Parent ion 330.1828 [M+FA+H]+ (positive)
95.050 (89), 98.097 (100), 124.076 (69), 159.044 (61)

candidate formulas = C11H23F2N3O3 (-2.5 ppm), C17H21N3O (+5.6 ppm), C7H19F2N9O (+7.0 ppm); 12 CHNOPSFCl formulas within 10 ppm
formula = C17H21N3O
smiles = Cc1[nH]ncc1C(=O)N1CCCC(c2ccccc2)CC1
instrument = Bruker timsTOF Pro 2
collision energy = 40 eV
ccs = 177.6
